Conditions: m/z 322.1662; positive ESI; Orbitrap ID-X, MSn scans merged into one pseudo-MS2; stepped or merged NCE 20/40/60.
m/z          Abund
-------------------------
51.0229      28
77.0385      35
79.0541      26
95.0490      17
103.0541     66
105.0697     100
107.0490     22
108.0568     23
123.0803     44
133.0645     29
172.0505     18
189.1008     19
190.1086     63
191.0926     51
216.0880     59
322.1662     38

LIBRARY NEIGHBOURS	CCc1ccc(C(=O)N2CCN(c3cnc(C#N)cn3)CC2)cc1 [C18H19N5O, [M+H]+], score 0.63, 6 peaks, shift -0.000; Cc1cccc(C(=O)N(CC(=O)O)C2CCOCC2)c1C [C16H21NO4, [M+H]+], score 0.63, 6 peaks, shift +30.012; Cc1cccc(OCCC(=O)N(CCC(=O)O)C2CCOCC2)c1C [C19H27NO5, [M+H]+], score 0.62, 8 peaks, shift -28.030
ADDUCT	[M+H]+
NEUTRAL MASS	321.1590
FORMULA	C18H19N5O
FRAGMENTS	216.0880 C10H10N5O+; 190.1086 C9H12N5+; 189.1008 C9H11N5+; 133.0645 C9H9O+; 105.0697 C8H9+; 103.0541 C8H7+; 77.0385 C6H5+
GROUPS	amide; benzene ring; pyrazole; pyrimidine
SMILES	Cc1ccc(C)c(C(=O)Nc2cnc(-n3nc(C)cc3C)nc2)c1
